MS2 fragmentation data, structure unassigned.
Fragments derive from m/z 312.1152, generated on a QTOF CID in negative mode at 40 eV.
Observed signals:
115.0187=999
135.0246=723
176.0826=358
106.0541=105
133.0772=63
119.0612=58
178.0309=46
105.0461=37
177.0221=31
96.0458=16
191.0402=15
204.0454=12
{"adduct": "[M-H]-", "neutral_mass": "313.1227", "fragments": "178.0309 C9H5FNO2-, 176.0826 C9H10N3O-, 135.0246 C8H4FO-, 133.0772 C8H9N2-, 119.0612 C7H7N2-, 115.0187 C8H3O-, 106.0541 C6H6N2-, 105.0461 C6H5N2-", "formula": "C17H16FN3O2", "rdbe": "11", "groups": "amide; benzene ring; piperidine; furan; pyrazole; aryl fluoride", "smiles": "O=C(c1ccc(F)c2occc12)N1CCCCC1c1cn[nH]c1"}
